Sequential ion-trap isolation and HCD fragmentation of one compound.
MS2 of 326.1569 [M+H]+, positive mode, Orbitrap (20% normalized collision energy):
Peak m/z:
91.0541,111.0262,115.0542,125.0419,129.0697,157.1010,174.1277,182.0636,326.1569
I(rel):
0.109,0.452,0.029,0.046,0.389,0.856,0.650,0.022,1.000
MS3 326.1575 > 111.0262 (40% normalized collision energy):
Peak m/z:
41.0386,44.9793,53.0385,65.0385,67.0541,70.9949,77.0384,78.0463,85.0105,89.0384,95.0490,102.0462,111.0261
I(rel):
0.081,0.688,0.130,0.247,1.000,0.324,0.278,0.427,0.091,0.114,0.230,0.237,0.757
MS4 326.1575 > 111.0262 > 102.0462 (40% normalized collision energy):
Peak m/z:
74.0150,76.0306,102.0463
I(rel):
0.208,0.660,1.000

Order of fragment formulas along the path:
C20H24NOS+ -(C14H17NO)-> C6H7S+
FORMULA	C20H23NOS
SMILES	Cc1ccsc1CCC(=O)N1CC2(CC(c3ccccc3)C2)C1
